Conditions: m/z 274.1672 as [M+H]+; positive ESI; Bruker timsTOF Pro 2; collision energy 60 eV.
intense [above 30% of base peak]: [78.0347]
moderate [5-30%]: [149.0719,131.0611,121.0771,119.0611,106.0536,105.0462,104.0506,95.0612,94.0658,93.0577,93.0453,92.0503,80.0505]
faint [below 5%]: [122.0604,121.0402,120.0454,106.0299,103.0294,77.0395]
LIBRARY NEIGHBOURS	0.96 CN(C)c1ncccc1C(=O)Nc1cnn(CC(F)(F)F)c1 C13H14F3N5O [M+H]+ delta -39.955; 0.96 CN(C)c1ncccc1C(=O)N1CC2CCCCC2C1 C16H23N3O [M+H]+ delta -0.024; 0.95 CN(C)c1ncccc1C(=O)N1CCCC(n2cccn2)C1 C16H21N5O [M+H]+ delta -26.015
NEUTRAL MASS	273.1590
CANDIDATE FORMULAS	C12H24N3O2P (-2.5 ppm), C13H24ClN3O (-3.2 ppm), C14H19N5O (+3.5 ppm), C14H27NS2 (+5.2 ppm); 10 CHNOPSFCl formulas within 10 ppm
FORMULA	C14H19N5O
SMILES	CC(C)n1cc(NC(=O)c2cccnc2N(C)C)cn1
